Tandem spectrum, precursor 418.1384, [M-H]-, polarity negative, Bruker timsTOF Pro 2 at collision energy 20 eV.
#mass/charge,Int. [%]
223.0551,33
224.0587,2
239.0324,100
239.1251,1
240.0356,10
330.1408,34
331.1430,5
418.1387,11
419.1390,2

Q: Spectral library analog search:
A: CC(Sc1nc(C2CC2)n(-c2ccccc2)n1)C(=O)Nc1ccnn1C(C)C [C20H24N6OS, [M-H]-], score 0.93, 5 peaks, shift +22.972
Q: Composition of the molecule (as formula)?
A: C19H25N5O2S2
Q: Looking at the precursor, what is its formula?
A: C19H24N5O2S2-
Q: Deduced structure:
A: CCn1c(SC(C)C(=O)Nc2ccnn2C(C)C)nc2sc(C)c(C)c2c1=O
